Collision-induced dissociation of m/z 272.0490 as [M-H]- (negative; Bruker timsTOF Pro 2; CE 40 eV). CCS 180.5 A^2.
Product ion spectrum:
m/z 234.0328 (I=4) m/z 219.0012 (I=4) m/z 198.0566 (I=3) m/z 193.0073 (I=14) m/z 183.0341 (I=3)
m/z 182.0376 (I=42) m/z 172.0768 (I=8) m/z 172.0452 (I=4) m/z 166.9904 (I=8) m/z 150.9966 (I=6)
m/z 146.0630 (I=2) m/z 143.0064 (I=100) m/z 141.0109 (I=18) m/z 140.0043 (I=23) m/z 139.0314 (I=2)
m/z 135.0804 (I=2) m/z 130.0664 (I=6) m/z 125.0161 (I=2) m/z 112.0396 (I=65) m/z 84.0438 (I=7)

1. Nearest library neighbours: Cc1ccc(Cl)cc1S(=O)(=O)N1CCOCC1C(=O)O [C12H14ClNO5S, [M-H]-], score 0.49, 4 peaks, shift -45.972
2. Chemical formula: C12H13ClFNO3
3. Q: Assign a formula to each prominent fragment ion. 182.0376 C9H9ClNO-; 172.0768 C11H10NO-; 143.0064 C7H5ClF-; 112.0396 C5H6NO2-; 84.0438 C4H6NO-
4. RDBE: 6
5. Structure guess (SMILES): CC(=O)N(Cc1c(F)cccc1Cl)C(C)C(=O)O
